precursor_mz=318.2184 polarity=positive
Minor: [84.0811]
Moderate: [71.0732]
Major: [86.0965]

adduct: [M+H]+
formula: C18H27N3O2
precursor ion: C18H28N3O2+
smiles: CCC(C(=O)NCC1CC(=O)N(C)C1c1ccccc1)N(C)C
name: 2-(dimethylamino)-N-[(1-methyl-5-oxo-2-phenylpyrrolidin-3-yl)methyl]butanamide
instrument: Bruker timsTOF Pro 2
collision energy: 40 eV
ccs: 174.0
